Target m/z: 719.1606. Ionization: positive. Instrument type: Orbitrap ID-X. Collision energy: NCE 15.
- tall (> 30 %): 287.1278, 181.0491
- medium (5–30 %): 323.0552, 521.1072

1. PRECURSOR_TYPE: [M+H]+
2. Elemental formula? C36H30O16
3. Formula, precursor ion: C36H31O16+
4. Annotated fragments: 521.1072 C27H21O11+; 323.0552 C18H11O6+; 181.0491 C9H9O4+
5. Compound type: 2-arylbenzofuran flavonoids
6. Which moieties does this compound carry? carboxylic acid, ester, phenol, benzene ring
7. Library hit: Salvianolic acid B
8. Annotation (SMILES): O=C(O)C(Cc1ccc(O)c(O)c1)OC(=O)C1c2c(C=CC(=O)OC(Cc3ccc(O)c(O)c3)C(=O)O)ccc(O)c2OC1c1ccc(O)c(O)c1
9. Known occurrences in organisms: Salvia miltiorrhiza, Salvia yunnanensis, Salvia chinensis and others
